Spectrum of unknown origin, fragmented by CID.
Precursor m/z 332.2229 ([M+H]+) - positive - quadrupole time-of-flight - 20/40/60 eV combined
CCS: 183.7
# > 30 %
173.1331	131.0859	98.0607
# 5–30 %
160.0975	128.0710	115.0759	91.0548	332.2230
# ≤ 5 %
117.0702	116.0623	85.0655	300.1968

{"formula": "C20H29NO3", "smiles": "COC1(C(=O)NC2CCCc3ccc(C(C)C)cc32)CCOCC1"}
